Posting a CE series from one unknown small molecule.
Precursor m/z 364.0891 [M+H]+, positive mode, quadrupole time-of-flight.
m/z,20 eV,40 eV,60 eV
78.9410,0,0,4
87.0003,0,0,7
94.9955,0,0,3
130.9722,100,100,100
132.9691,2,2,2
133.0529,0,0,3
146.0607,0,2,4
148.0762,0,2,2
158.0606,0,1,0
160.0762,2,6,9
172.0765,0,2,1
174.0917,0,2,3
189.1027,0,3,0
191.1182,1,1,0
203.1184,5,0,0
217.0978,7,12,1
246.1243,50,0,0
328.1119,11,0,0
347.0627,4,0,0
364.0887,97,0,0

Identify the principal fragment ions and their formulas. 328.1119 C17H18N3O2S+, 246.1243 C13H16N3O2+, 217.0978 C12H13N2O2+, 130.9722 C5H4ClS+. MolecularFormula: C17H18ClN3O2S. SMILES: c1(=O)cccc2n1CC1CC2CN(C(=O)NCc2ccc(Cl)s2)C1.
